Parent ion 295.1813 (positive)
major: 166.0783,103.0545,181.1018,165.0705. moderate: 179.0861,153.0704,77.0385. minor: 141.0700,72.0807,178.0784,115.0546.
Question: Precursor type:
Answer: [M+H]+
Question: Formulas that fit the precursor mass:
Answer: C19H22N2O (+2.8 ppm), C9H20F2N8O (+4.1 ppm), C14H22F4N2 (+7.2 ppm); 14 CHNOPSFCl formulas within 10 ppm
Question: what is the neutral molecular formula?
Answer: C19H22N2O
Question: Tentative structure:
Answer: O=C(NCC1CC1)NC(Cc1ccccc1)c1ccccc1
Question: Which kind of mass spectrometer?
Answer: Bruker timsTOF Pro 2
Question: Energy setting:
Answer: 40 eV
Question: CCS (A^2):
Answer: 170.9
